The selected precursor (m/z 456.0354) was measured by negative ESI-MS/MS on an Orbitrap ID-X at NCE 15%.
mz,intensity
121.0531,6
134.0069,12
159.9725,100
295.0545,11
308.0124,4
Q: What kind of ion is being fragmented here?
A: [M-H]-
Q: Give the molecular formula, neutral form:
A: C22H17Cl2N3O2S
Q: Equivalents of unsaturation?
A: 15
Q: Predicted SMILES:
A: Cc1cc(OCc2nc3ccccc3s2)ccc1NC(=O)Nc1ccc(Cl)c(Cl)c1
Q: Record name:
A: diflapolin
